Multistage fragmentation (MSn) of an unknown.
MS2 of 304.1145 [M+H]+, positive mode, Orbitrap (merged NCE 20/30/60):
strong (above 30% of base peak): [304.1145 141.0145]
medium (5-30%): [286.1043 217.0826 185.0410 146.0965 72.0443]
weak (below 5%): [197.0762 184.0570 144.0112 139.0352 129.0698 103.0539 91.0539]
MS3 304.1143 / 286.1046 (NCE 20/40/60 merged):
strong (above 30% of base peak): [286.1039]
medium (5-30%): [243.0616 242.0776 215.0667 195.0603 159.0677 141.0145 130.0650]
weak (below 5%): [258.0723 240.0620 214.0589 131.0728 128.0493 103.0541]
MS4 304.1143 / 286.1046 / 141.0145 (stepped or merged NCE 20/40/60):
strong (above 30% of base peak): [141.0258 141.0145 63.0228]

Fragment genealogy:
C17H16F2NO2+, minus H2O gives C17H14F2NO+, minus C10H11N gives C7H3F2O+
1. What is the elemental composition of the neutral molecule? C17H15F2NO2
2. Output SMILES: O=C(c1c(F)cccc1F)N1CCOC(c2ccccc2)C1
